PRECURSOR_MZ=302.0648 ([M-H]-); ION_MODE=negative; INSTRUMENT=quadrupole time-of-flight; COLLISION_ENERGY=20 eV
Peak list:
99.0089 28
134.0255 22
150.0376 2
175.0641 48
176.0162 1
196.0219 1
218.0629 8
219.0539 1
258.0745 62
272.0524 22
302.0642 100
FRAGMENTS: 272.0524 C12H9F3NO3-; 258.0745 C12H11F3NO2-; 175.0641 C10H9NO2-; 99.0089 C4H3O3-
NEUTRAL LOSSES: CH2O (formaldehyde) to 272.0524; CO2 (carbon dioxide) to 258.0745
FORMULA: C13H12F3NO4
RDBE: 7
SMILES: O=C(O)C1CC(=O)N(c2ccc(OCC(F)(F)F)cc2)C1
